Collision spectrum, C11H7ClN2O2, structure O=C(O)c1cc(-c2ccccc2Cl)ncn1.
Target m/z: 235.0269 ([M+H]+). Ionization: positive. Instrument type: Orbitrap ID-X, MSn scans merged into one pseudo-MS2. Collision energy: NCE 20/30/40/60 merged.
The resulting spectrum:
s above 30% of base peak: 138.9945 / 162.0104 / 180.0210 | m 5-30%: 100.0181 / 127.0415 / 154.0398 / 189.0213 [C10H6ClN2+] / 235.0268 [C11H8ClN2O2+]
